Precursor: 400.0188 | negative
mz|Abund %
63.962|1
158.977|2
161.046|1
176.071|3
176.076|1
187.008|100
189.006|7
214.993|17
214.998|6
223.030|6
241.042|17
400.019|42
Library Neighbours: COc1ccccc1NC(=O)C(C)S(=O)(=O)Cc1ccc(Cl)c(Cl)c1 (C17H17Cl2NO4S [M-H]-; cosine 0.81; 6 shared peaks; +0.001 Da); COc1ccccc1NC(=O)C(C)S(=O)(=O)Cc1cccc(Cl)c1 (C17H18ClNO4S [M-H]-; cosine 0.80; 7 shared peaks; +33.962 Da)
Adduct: [M-H]-
Formula: C17H17Cl2NO4S
Precursor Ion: C17H16Cl2NO4S-
Fragments: 214.993 C9H8ClO2S-, 176.071 C10H10NO2-
Rdbe: 9
Smiles: Clc1ccc(CS(=O)(=O)C(C)C(=O)Nc2ccccc2OC)c(Cl)c1
Instrument: Bruker timsTOF Pro 2
Collision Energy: 20 eV
Ccs: 186.0
